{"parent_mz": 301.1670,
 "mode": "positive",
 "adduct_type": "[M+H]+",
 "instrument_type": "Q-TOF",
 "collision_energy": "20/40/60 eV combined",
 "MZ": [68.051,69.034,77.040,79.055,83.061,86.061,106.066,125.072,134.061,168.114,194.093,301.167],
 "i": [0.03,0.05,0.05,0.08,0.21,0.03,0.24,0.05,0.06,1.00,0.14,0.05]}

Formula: C16H20N4O2
Smiles: Cc1cnn(C2C(O)CC2NC(=O)c2[nH]ccc2C2CC2)c1
Name: 3-cyclopropyl-N-[(1S,2R,3R)-3-hydroxy-2-(4-methyl-1H-pyrazol-1-yl)cyclobutyl]-1H-pyrrole-2-carboxamide
